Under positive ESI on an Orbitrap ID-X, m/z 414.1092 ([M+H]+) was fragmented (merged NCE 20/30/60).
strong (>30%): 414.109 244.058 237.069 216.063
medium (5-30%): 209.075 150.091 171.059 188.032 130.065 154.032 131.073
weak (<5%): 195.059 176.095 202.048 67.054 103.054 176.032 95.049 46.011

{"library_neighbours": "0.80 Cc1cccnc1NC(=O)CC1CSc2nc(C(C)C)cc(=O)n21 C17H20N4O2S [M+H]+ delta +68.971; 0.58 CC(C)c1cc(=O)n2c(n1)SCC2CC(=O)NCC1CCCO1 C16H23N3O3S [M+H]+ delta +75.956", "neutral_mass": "413.1021", "formula": "C18H18F3N3O3S", "fragments": "244.058 C11H9F3NO2+; 237.069 C11H13N2O2S+; 216.063 C10H9F3NO+; 209.075 C10H13N2OS+; 188.032 C8H5F3NO+; 171.059 C7H11N2OS+; 150.091 C9H12NO+; 130.065 C9H8N+", "smiles": "CC(C)c1cc(=O)n2c(n1)SCC2CC(=O)Nc1ccc(OC(F)(F)F)cc1"}
